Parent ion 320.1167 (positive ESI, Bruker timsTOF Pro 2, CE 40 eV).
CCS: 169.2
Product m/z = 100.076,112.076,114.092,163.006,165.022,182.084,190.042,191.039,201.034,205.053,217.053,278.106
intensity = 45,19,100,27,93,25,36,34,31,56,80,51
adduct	[M+H]+
neutral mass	319.1088
precursor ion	C16H19ClN3O2+
fragments	278.106 C14H17ClN3O+; 217.053 C12H10ClN2+; 205.053 C11H10ClN2+; 191.039 C10H8ClN2+; 190.042 C11H9ClN+; 165.022 C8H6ClN2+; 114.092 C6H12NO+; 100.076 C5H10NO+
neutral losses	C2H2O (ketene) to 278.106
diagnostic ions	100.076 = methylene-morpholinium
formula	C16H18ClN3O2
rdbe	9
groups	amide, aniline nitrogen, nitrile, benzene ring, piperidine, morpholine, aryl chloride
smiles	CC(=O)N1CCOC2CCN(c3cc(Cl)ccc3C#N)CC21
